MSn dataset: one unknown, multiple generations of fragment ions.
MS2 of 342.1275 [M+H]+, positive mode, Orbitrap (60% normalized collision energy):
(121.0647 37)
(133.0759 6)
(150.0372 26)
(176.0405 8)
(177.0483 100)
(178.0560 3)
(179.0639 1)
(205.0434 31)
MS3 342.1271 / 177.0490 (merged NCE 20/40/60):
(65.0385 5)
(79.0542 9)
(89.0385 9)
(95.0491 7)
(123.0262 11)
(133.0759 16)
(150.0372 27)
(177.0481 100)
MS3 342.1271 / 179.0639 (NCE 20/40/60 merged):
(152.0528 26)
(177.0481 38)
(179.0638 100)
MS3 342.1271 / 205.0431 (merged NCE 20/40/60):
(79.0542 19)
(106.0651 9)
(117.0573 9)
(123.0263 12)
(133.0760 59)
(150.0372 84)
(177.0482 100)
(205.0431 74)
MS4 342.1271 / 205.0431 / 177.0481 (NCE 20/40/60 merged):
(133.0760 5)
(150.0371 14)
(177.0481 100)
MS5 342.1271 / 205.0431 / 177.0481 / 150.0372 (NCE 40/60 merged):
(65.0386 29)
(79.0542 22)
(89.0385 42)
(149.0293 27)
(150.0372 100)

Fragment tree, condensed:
C18H20N3O2S+, minus C9H11NO2 gives C9H9N2S+
C18H20N3O2S+, minus C9H9NO2 gives C9H11N2S+
C18H20N3O2S+, minus C8H11NO gives C10H9N2OS+, minus CO gives C9H9N2S+, minus CHN gives C8H8NS+
FORMULA	C18H19N3O2S
SMILES	COc1ccc(CNC(=O)c2sc3nc(C)cc(C)c3c2N)cc1
